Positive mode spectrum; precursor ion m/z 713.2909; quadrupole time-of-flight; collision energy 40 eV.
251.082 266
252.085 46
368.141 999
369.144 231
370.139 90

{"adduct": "[2M+Na]+", "formula": "C18H23N3O2S", "fragments": "368.141 C18H23N3NaO2S+", "smiles": "Cc1ccccc1-c1nnc(SC(C)C(=O)N2CCC(C)CC2)o1", "name": "2-{[5-(2-methylphenyl)-1,3,4-oxadiazol-2-yl]sulfanyl}-1-(4-methylpiperidin-1-yl)propan-1-one"}
